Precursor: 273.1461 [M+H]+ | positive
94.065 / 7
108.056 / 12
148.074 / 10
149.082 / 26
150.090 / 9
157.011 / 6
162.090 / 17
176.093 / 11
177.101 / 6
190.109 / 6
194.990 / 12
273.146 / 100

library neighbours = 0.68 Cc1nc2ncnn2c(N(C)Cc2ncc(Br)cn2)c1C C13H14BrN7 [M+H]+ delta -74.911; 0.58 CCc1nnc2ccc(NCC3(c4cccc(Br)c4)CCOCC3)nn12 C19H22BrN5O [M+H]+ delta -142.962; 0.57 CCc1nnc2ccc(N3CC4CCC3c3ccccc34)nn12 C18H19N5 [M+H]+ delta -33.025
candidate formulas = C13H16N6O (+1.0 ppm), C9H21FN2O6 (+1.7 ppm), C13H24N2S2 (+2.7 ppm), C18H18F2 (+4.3 ppm); 7 CHNOPSFCl formulas within 5 ppm
formula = C13H16N6O
fragments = 190.109 C9H12N5+; 176.093 C8H10N5+; 149.082 C7H9N4+; 148.074 C7H8N4+
smiles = Cc1cc(CN(C)c2c(C)c(C)nc3ncnn23)no1
instrument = Orbitrap ID-X, MSn scans merged into one pseudo-MS2
collision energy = NCE 20/40/45/60 merged
